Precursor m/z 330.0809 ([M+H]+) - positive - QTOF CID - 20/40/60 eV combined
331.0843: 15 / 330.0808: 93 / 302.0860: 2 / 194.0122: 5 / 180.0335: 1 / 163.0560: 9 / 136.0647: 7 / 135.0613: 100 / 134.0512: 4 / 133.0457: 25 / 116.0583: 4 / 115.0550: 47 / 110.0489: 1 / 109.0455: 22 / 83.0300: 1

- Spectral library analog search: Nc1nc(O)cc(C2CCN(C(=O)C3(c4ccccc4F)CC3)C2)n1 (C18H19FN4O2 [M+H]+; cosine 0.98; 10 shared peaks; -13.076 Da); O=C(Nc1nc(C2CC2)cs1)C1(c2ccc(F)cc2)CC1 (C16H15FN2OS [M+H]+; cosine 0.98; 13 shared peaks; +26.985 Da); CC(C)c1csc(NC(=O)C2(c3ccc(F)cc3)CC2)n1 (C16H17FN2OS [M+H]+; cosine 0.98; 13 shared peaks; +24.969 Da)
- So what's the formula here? C17H13ClFN3O
- Formula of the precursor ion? C17H14ClFN3O+
- Label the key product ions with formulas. 194.0122 C8H5ClN3O+; 163.0560 C10H8FO+; 135.0613 C9H8F+; 133.0457 C9H6F+; 109.0455 C7H6F+
- What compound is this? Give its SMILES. O=C(Nc1nc2c(Cl)cccc2[nH]1)C1(c2ccccc2F)CC1
